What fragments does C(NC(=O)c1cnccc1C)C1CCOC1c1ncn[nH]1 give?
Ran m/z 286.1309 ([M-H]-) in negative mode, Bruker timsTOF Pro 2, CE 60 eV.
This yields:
5-30%: 120.055 [C6H6N3-]; 107.037. 30-100%: 108.056 [C5H6N3-].
CCS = 173.2
